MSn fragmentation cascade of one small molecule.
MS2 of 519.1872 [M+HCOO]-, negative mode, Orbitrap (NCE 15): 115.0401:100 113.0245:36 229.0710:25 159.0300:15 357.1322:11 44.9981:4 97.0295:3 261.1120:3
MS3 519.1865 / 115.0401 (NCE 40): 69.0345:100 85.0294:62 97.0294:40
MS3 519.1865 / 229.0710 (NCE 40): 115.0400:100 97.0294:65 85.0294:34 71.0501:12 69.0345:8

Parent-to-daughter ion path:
C26H31O11-, minus C21H24O8 gives C5H7O3-
C26H31O11-, minus C16H18O5 gives C10H13O6-
Suggest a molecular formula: C25H30O9. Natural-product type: Terpenoids / Sesquiterpenoids / Guaiane sesquiterpenoids. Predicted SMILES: O=C(OC1CC(=C)C2CC(=O)C(C)C2C2OC(=O)C(=C)C12)C(=CCO)COC(=O)C(C)=CCO. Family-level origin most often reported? Asteraceae.
